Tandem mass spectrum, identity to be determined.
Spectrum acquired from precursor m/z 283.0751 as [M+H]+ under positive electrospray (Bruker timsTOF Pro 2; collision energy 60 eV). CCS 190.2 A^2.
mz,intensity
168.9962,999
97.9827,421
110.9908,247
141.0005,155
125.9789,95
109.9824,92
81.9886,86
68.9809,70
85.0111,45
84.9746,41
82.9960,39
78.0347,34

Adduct [M+H]+ -> M = 283.0751 - 1.0073 = 282.0678 Da
The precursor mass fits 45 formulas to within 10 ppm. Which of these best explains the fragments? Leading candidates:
C12H14N2O4S +1.4 ppm, 100%
C7H15ClN6O2S +4.4 ppm, 96%
C10H11FN6OS -7.4 ppm, 96%
C12H14F4OS -8.2 ppm, 94%
Most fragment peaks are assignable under C12H14N2O4S, so it is kept (+1.4 ppm, RDBE 7).
Fragment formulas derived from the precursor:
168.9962 C7H5O3S+, loss of C5H10N2O
141.0005 C6H5O2S+, loss of C6H10N2O2
125.9789 C5H2O2S+, loss of C7H13N2O2
110.9908 C5H3OS+, loss of C7H12N2O3
109.9824 C5H2OS+, loss of C7H13N2O3
97.9827 C4H2OS+, loss of C8H13N2O3
81.9886 C4H2S+, loss of C8H13N2O4
Pieces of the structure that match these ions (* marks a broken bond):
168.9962 *C(=O)c1ccc(C(=O)OC)s1
141.0005 *c1ccc(C(=O)OC)s1
125.9789 *OC(=O)c1ccc(*)s1
81.9886 *c1ccc(*)s1
Thus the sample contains methyl 5-[(6-oxopiperidin-3-yl)carbamoyl]thiophene-2-carboxylate (C12H14N2O4S), drawn as COC(=O)c1ccc(C(=O)NC2CCC(=O)NC2)s1.
